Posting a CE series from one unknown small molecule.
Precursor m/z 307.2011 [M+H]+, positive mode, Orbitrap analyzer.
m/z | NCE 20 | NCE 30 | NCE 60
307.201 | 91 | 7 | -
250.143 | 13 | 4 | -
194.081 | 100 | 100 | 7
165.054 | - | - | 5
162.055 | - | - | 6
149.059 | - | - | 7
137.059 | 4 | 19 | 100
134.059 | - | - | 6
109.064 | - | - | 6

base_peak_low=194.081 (C10H12NO3+); base_peak_high=137.059 (C8H9O2+)
FRAGMENTS	250.143 C14H20NO3+, 194.081 C10H12NO3+, 137.059 C8H9O2+
FORMULA	C17H26N2O3
SMILES	COc1cccc(CNC2CC2)c1OCC(=O)NC(C)(C)C
NAME	N-tert-butyl-2-{2-[(cyclopropylamino)methyl]-6-methoxyphenoxy}acetamide
